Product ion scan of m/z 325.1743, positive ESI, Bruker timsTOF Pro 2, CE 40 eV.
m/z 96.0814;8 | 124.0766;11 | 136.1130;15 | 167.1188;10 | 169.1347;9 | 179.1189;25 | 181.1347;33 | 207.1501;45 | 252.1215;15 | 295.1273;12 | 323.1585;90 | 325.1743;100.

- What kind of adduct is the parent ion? [M+H]+
- Chemical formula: C14H23F3N2O3
- What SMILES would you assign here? CN1CCC2(CCN(CC(O)COCC(F)(F)F)CC2)C1=O
